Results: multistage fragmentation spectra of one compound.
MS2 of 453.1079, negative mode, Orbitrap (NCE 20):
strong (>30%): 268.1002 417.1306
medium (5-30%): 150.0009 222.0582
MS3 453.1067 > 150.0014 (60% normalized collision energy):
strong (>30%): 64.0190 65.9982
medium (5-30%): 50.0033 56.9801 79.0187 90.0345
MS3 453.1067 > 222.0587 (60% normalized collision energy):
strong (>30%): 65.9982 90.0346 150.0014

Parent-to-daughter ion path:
C21H26ClN2O3S2- -(C14H22ClNO2S)-> C7H4NOS-
C21H26ClN2O3S2- -(C10H14ClNOS)-> C11H12NO2S-
Which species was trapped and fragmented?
[M+Cl]-
Q: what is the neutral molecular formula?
C21H26N2O3S2
Identify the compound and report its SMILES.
C(C)OC(=O)c1c(NC(=S)NCc2ccccc2)sc2c1CC(C)(CC)OC2
